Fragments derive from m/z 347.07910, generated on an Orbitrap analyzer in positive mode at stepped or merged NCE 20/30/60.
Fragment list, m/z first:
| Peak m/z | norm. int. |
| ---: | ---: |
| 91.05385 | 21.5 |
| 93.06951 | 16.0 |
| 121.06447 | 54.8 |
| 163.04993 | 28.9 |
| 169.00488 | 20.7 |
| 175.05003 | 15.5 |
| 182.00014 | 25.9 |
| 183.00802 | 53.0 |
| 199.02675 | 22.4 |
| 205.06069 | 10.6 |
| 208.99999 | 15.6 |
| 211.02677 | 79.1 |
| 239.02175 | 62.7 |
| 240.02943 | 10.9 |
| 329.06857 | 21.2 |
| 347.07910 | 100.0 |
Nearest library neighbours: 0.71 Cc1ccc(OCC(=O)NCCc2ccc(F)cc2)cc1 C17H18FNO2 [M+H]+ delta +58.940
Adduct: [M+H]+
Give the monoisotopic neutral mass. 346.0720
Which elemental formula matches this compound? C17H15ClN2O4
Major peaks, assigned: 239.02175 C10H8ClN2O3+, 211.02677 C9H8ClN2O2+, 182.00014 C8H5ClNO2+, 163.04993 C8H7N2O2+, 121.06447 C8H9O+
Enter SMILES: Cc1ccc(OCC(=O)NN=Cc2cc3c(cc2Cl)OCO3)cc1
Compound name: N'-[(6-chloro-1,3-benzodioxol-5-yl)methylene]-2-(4-methylphenoxy)acetohydrazide
